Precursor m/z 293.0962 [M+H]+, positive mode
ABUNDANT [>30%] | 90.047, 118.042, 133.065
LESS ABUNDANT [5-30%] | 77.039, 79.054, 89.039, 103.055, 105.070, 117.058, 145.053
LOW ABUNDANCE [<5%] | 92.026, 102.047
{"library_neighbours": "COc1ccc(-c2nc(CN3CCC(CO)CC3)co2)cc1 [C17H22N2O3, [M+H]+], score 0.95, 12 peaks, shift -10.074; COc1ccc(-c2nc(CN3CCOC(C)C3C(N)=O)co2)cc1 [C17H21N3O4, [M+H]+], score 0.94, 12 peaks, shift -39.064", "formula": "C14H16N2O3S", "diagnostic_ions": "77.039 = phenyl", "smiles": "COc1ccc(-c2nc(CSC(C)C(N)=O)co2)cc1", "instrument": "Bruker timsTOF Pro 2", "collision_energy": "60 eV", "ccs": "164.9"}
